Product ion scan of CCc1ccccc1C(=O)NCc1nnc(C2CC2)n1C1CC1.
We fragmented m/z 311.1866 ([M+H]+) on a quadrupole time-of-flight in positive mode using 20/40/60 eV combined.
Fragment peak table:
77.0391	150	C6H5+
79.0547	159	C6H7+
91.0551	70	C7H7+
103.0551	133	C8H7+
105.0708	407	C8H9+
115.0550	96	C9H7+
122.0720	29	C6H8N3+
133.0657	999	C9H9O+
162.1033	114	C9H12N3+
311.1871	726	C18H23N4O+
